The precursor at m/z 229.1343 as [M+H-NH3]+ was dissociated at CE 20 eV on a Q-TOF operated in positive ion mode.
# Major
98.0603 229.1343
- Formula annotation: C14H19N3O
- Major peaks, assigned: 98.0603 C5H8NO+
- Precursor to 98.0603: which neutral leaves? C9H9N
- Tentative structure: NC1c2ccccc2CC1NC(=O)N1CCCC1
